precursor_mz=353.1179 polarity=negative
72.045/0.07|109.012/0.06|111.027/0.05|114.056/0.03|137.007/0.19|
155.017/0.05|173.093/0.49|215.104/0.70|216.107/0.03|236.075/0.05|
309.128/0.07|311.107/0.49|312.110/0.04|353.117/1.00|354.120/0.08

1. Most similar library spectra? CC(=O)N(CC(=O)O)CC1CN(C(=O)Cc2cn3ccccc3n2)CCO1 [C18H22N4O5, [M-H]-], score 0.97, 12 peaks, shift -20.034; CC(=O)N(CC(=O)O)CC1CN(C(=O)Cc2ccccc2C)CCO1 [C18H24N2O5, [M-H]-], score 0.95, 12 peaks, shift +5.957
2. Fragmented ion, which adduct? [M-H]-
3. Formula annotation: C16H22N2O5S
4. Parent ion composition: C16H21N2O5S-
5. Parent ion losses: C2H2O (ketene) to 311.107, CO2 (carbon dioxide) to 309.128
6. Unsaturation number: 7
7. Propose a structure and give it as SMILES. CC(=O)N(CC(=O)O)CC1CN(C(=O)Cc2ccc(C)s2)CCO1
8. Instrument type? Bruker timsTOF Pro 2
9. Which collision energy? stepped 20/40/60 eV
10. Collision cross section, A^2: 181.8
